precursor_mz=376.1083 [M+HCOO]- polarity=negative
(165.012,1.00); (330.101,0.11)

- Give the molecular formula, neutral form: C15H17N5O2S
- Which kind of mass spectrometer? Orbitrap ID-X
- Energy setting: NCE 20%
